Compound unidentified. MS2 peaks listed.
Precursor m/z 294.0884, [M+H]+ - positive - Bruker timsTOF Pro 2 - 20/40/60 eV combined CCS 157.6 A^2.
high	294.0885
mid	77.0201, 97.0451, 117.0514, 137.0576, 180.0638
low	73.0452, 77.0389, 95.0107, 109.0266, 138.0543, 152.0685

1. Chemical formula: C11H14F3N3OS
2. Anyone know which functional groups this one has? amide; piperidine; trifluoromethyl
3. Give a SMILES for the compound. CCc1nnsc1C(=O)N1CCCC(C(F)(F)F)C1
